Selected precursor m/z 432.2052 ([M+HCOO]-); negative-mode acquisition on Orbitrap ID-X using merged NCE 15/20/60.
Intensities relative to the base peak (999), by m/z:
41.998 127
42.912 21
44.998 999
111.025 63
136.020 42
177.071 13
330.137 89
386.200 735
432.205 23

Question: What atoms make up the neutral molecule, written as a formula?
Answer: C20H26FN5O2
Question: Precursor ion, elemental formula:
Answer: C21H27FN5O4-
Question: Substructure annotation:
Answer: urea; benzene ring; piperidine; aryl fluoride
Question: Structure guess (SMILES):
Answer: CC1(C)CC(NC(=O)N2CCC(Cn3ccnn3)CC2)c2ccc(F)cc2O1
